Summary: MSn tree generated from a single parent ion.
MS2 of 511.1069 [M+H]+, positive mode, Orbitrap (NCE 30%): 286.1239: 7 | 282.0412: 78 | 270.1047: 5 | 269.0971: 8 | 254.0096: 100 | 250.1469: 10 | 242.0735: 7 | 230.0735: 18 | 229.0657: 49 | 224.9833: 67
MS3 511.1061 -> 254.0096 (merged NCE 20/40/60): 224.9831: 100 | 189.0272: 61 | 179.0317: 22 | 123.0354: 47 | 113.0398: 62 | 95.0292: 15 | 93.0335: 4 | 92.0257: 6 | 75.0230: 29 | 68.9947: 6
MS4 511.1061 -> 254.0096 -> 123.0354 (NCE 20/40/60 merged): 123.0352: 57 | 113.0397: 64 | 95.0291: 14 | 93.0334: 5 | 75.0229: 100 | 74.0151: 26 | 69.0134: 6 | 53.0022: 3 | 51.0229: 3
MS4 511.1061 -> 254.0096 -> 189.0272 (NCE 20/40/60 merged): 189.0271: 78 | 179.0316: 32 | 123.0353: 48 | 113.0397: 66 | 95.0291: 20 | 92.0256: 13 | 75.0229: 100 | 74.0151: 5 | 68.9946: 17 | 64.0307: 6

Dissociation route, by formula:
C24H23ClF3N2O3S+ -(C16H16ClN)-> C8H7F3NO3S+
Suggest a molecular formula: C24H22ClF3N2O3S. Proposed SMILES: O=S(=O)(NCCCN1c2ccccc2CCc2ccc(Cl)cc21)c1ccc(OC(F)(F)F)cc1. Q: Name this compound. RTC-5.
